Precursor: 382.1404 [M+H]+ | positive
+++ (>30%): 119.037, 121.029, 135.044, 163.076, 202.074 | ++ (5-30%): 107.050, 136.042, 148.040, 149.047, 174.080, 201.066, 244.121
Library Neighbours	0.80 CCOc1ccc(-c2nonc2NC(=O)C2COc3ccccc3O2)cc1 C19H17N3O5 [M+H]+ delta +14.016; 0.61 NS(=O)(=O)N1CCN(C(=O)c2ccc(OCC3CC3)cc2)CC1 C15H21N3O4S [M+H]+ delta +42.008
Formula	C20H19N3O5
Fragments	202.074 C11H10N2O2+, 121.029 C7H5O2+, 119.037 C7H5NO+
Groups	amide, benzene ring
Smiles	CC(C)Oc1ccc(-c2nonc2NC(=O)C2COc3ccccc3O2)cc1
Instrument	Bruker timsTOF Pro 2
Collision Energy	40 eV
Ccs	186.7
